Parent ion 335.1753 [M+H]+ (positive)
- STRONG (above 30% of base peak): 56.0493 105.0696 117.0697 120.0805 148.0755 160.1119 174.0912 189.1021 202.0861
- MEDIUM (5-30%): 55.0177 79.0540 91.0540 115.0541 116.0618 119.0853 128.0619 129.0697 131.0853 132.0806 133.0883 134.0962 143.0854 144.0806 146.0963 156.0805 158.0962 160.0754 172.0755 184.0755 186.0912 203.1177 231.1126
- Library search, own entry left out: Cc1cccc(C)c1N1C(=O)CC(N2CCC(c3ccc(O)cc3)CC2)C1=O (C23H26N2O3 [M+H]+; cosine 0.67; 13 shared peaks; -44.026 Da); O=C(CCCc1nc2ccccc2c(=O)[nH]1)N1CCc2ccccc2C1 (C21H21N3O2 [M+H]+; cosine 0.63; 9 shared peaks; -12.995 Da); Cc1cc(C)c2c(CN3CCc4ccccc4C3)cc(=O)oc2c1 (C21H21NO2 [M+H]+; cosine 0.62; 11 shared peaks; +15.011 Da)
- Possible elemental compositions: C21H22N2O2 (-0.3 ppm), C11H20F2N8O2 (+0.9 ppm), C13H24ClFN6O (-1.2 ppm), C15H28Cl2N4 (-3.2 ppm); 20 CHNOPSFCl formulas within 5 ppm
- Formula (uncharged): C21H22N2O2
- Annotate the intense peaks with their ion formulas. 202.0861 C12H12NO2+; 189.1021 C11H13N2O+; 174.0912 C11H12NO+; 160.1119 C11H14N+; 105.0696 C8H9+
- Inferred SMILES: c1(C)ccc(N2C(=O)CC(N3CCc4ccccc4C3)C2=O)cc1C
- Instrument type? Orbitrap ID-X
- CE: NCE 60
